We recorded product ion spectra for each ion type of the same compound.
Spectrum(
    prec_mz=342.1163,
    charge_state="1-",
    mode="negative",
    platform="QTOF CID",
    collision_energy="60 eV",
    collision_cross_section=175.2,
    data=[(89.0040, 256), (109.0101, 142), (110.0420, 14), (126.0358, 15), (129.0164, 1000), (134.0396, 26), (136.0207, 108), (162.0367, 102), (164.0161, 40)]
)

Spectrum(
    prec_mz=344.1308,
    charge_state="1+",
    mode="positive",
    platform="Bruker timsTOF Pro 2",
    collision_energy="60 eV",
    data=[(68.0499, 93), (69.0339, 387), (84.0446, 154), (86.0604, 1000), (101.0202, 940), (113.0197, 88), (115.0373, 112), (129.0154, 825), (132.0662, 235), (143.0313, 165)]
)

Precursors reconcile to 343.1236 from 342.1163 as [M-H]-, 343.1235 from 344.1308 as [M+H]+.
Question: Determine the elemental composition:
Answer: C16H19F2NO5
Question: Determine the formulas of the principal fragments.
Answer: from the [M-H]- precursor, 129.0164 C6H3F2O-
Question: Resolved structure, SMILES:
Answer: CC(C)C(Oc1ccc(F)cc1F)C(=O)N1CCOC(C(=O)O)C1
